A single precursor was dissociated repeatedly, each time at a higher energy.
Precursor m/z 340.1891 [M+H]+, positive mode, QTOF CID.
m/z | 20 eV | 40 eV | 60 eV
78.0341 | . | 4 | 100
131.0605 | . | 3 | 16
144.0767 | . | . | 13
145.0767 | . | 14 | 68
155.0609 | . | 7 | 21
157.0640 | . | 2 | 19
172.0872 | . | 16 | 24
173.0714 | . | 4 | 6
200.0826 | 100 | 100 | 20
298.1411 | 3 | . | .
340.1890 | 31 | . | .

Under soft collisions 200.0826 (C11H10N3O+) leads; under hard collisions 78.0341 (C5H4N+) leads.
fragments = 200.0826 C11H10N3O+; 172.0872 C10H10N3+; 155.0609 C10H7N2+; 78.0341 C5H4N+
formula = C17H21N7O
smiles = CCc1c(C(=O)NCc2nncn2C(C)C)cnn1-c1ccccn1
